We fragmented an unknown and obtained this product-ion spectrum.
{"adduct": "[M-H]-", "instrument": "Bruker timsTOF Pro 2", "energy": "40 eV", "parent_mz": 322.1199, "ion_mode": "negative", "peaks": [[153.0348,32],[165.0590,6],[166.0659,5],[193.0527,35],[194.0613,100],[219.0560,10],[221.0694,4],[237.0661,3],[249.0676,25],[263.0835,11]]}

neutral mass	323.1270
precursor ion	C18H16N3O3-
formula	C18H17N3O3
rdbe	12
name	4-[(3-phenyl-2,1-benzoxazol-5-yl)formamido]butanamide
smiles	N(CCCC(N)=O)C(=O)c1ccc2noc(-c3ccccc3)c2c1
